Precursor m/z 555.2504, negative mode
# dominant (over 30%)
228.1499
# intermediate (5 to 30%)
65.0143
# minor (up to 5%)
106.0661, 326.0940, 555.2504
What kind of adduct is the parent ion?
[M-H]-
neutral_monoisotopic_mass:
556.2598
Which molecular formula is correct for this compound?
C31H33FN6O3
Class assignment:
Organoheterocyclic compounds > Azoles > Pyrazoles
Please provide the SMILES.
Cc1ccc(-n2nc(C(C)(C)C)cc2NC(=O)NCc2cc(F)ccc2Oc2ccc3c(cnn3CCO)c2)cc1
Common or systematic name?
Pexmetinib
Which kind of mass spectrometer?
Orbitrap ID-X, MSn scans merged into one pseudo-MS2
Collision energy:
merged NCE 15/20/30/40/60
